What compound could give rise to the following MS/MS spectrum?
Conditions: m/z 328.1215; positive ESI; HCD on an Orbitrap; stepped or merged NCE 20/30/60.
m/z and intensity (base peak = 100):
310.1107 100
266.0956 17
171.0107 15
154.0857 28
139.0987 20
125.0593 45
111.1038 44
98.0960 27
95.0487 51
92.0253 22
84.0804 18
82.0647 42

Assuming [M+H]+, subtracting the adduct gives 328.1215 - 1.0073 = 327.1142 Da for the neutral.
5 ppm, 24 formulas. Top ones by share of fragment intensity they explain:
C13H15F2N5O3 -0.2 ppm, 96%
C15H21NO5S +0.5 ppm, 100%
C14H19FN3O3P -1.8 ppm, 96%
C15H19ClFN3O2 -2.3 ppm, 92%
C10H16F3N5O4 -3.7 ppm, 92%
C15H21NO5S accounts for m/z 266.0956 as C14H18O3S+, something the runner-up C13H15F2N5O3 cannot do.
Most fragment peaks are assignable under C15H21NO5S, so it is kept (+0.5 ppm, RDBE 6).
Sub-formulas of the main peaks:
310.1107 C15H20NO4S+, loss of water (H2O)
125.0593 C7H9O2+, loss of C8H13NO3S
111.1038 C7H13N+, loss of C8H9O5S
95.0487 C6H7O+, loss of C9H15NO4S
82.0647 C5H8N+, loss of C10H14O5S
Observed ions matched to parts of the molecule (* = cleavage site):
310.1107 *C(=O)CCC1CCN(S(=O)(=O)c2cccc(OC)c2)CC1
111.1038 *CCC1CCN(*)CC1
95.0487 *Oc1cccc(*)c1
82.0647 *C1CCN(*)CC1
Correct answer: S(=O)(=O)(c1cccc(OC)c1)N1CCC(CCC(=O)O)CC1 with formula C15H21NO5S
